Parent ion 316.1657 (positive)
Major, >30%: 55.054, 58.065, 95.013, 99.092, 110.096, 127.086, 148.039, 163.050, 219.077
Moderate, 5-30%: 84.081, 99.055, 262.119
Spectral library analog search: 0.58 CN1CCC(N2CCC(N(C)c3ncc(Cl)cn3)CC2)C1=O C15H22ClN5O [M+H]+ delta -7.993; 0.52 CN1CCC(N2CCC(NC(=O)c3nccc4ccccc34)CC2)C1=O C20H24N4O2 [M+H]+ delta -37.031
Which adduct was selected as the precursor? [M+H]+
MONOISOTOPIC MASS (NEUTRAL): 315.1583
Formula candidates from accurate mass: C17H21N3O3 (+0.4 ppm), C10H27ClN5O2P (-2.1 ppm), C9H25N5O5S (+2.5 ppm); 17 CHNOPSFCl formulas within 5 ppm
What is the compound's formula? C17H21N3O3
Does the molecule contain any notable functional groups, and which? amide; tertiary amine; furan
Structure, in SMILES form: C1CCN(C(=O)c2cc(-c3ccco3)on2)CCN1C1CCC1
Instrument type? Orbitrap ID-X
CE: NCE 45
